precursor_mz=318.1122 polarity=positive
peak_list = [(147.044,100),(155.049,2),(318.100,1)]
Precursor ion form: [M+H]+
Q: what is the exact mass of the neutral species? 317.1052
Molecular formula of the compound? C20H15NO3
Instrument: Orbitrap ID-X
Collision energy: NCE 20%
